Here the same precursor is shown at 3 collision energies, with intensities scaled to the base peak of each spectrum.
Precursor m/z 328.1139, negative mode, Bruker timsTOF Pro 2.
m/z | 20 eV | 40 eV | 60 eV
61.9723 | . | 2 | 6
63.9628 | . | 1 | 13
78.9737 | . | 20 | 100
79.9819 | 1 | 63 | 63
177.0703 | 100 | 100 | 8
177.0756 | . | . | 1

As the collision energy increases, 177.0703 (C6H13N2O2S-) gives way to 78.9737 (HNO2S-) as the dominant ion.
Q: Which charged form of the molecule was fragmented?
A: [M-H]-
Q: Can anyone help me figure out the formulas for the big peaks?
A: 177.0703 C6H13N2O2S-; 79.9819 H2NO2S-; 78.9737 HNO2S-; 63.9628 O2S-
Q: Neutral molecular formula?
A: C14H20FN3O3S
Q: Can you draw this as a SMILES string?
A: NS(=O)(=O)CC1CCN(C(=O)NCc2cccc(F)c2)CC1
Q: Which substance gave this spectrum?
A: N-[(3-fluorophenyl)methyl]-4-(sulfamoylmethyl)piperidine-1-carboxamide
